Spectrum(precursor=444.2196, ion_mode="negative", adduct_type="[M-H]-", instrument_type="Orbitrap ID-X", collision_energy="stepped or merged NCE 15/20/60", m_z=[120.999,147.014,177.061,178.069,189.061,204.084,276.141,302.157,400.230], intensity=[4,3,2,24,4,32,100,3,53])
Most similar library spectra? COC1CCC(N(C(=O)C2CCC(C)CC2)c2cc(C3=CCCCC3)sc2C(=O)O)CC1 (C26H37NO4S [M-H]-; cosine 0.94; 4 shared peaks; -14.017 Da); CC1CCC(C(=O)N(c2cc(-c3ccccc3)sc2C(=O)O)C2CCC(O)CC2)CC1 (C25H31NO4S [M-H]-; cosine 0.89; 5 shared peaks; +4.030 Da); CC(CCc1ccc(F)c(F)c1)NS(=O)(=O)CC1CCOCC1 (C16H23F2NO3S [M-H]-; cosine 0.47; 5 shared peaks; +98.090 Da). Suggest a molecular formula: C25H35NO4S. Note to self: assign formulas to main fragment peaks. 400.230 C24H34NO2S-; 302.157 C18H24NOS-; 276.141 C16H22NOS-; 204.084 C12H14NS-; 189.061 C11H11NS-; 178.069 C10H12NS-. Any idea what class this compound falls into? Thiophenes / Thiophene carboxylic acids and derivatives. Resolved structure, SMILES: CC1CCC(C(=O)N(c2cc(C#CC(C)(C)C)sc2C(=O)O)C2CCC(O)CC2)CC1. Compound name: Lomibuvir.
